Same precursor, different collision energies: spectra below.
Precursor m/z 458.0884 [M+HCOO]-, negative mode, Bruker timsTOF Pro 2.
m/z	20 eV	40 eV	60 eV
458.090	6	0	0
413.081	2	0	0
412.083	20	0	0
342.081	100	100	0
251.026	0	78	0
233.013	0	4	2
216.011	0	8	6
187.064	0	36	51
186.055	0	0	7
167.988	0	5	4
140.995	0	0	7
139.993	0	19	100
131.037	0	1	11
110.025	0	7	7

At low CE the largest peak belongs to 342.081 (C18H16NO4S-); by high CE, 139.993 (C6H4O2S-) is largest.
{"formula": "C19H18F3NO4S", "smiles": "O=C(c1cccc(S(=O)(=O)Cc2ccccc2)c1)N1CCC(O)(C(F)(F)F)C1"}
